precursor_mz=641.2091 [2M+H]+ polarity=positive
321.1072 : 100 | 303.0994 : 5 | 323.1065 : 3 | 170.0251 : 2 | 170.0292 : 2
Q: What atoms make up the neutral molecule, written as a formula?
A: C13H18F2N2O3S
Q: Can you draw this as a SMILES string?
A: Cc1sc(=O)n(CC(=O)NC2CCCC(F)(F)C2O)c1C
Q: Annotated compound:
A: rac-N-[(1R,2S)-3,3-difluoro-2-hydroxycyclohexyl]-2-(4,5-dimethyl-2-oxo-2,3-dihydro-1,3-thiazol-3-yl)acetamide
Q: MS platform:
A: Bruker timsTOF Pro 2
Q: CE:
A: 20 eV
Q: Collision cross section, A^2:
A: 229.0
